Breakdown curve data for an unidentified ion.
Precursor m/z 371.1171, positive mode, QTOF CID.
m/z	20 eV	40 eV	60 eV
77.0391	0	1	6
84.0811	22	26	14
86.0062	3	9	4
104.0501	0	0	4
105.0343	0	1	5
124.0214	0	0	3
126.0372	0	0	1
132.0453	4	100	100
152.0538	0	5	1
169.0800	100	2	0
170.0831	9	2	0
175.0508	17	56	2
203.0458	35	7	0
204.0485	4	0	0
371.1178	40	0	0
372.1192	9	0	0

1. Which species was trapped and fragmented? [M+H]+
2. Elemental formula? C18H18N4O3S
3. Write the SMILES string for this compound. O=C(Cn1c(=O)[nH]c(=O)c2ccccc21)N1CCCCC1c1nccs1
